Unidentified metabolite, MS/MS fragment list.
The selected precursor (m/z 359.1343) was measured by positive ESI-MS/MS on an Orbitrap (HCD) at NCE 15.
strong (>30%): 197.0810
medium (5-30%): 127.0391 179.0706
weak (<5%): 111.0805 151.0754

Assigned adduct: [M+H]+. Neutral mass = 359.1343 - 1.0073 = 358.1270 Da.
A 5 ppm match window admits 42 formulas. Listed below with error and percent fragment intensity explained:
C12H19ClN8O3 +0.4 ppm, 100%
C17H26O4S2 -0.6 ppm, 100%
C11H19N8O4P +0.9 ppm, 100%
C16H22O9 +1.8 ppm, 100%
C17H18N4O5 -1.9 ppm, 100%
Coverage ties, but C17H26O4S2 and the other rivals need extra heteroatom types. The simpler C16H22O9 is right (+1.8 ppm; RDBE 6).
Formulas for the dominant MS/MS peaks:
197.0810 C10H13O4+, loss of an anhydrohexose (C6H10O5)
179.0706 C10H11O3+, loss of a hexose (C6H12O6)
127.0391 C6H7O3+, loss of C10H16O6
Annotated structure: Sweroside (C16H22O9), C=CC1C(OC2OC(CO)C(O)C(O)C2O)OC=C2C(=O)OCCC21
Biosynthesis-based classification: Terpenoids; Monoterpenoids; Secoiridoid monoterpenoids
Occurrence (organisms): Swertia japonica, Lonicera japonica, Gentiana lutea, Swertia punicea, among others
